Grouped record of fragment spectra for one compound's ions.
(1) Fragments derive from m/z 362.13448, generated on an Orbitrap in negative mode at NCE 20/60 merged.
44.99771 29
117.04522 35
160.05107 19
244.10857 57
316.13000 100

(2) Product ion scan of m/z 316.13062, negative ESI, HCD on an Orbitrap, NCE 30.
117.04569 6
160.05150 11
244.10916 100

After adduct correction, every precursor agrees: 317.1363 from 362.13448 as [M+HCOO]-; 317.1379 from 316.13062 as [M-H]-.
Which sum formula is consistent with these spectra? C16H19N3O4. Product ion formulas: from the [M-H]- precursor, 244.10916 C13H14N3O2-; 160.05150 C8H6N3O-; 117.04569 C7H5N2-. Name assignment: 3-[1-(1H-indazol-5-yl)-N-[(oxolan-2-yl)methyl]formamido]propanoic acid. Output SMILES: O=C(O)CCN(CC1CCCO1)C(=O)c1ccc2[nH]ncc2c1.
